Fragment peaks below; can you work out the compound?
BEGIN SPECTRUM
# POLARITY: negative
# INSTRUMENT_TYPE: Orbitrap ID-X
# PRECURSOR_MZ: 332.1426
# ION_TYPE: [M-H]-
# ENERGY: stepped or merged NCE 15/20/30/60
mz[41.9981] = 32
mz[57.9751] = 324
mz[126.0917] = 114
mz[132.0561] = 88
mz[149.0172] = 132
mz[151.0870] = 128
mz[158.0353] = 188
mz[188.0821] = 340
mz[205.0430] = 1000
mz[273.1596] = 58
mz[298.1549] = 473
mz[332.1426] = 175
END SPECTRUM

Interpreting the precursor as [M-H]- gives M = 332.1426 + 1.0073, i.e. 333.1499 Da.
Formula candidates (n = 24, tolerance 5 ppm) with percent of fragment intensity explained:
C10H20FN9OS +1.0 ppm, 75%
C8H22F2N7O3P +2.7 ppm, 52%
C17H23N3O2S -3.7 ppm, 100%
C8H25FN7O2PS -4.0 ppm, 81%
Of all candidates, C17H23N3O2S explains the product ions best (-3.7 ppm, RDBE 8).
Proposed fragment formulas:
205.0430 C10H9N2OS-, loss of C7H13NO
151.0870 C8H11N2O-, loss of C9H11NOS
149.0172 C7H5N2S-, loss of C10H17NO2
126.0917 C7H12NO-, loss of C10H10N2OS
57.9751 CNS-, loss of C16H22N2O2
41.9981 CNO-, loss of C16H22N2OS; cyanate
The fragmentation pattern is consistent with c1ccc(NC(=S)NC(=O)C2CCCCC2)cc1NC(=O)CC, formula C17H23N3O2S.
